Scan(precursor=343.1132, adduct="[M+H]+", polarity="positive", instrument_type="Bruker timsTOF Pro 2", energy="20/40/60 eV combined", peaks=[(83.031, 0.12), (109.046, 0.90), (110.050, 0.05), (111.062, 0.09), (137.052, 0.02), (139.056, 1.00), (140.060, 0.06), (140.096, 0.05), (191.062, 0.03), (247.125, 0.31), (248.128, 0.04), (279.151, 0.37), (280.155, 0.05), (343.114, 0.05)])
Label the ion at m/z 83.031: C5H4F+. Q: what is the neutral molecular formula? C15H19FN2O4S. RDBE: 7. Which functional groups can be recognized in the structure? methoxy, benzene ring, aryl fluoride. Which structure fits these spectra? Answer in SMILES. COc1ccc(F)cc1CS(=O)(=O)Cc1nnc(C(C)(C)C)o1. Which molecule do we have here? 2-tert-butyl-5-{[(5-fluoro-2-methoxyphenyl)methanesulfonyl]methyl}-1,3,4-oxadiazole.
